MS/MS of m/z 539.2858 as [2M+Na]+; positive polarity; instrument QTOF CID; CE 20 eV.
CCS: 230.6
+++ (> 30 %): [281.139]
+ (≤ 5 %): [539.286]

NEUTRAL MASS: 258.1481
FORMULA: C14H18N4O
PRECURSOR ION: C28H36N8NaO2+
RDBE: 8
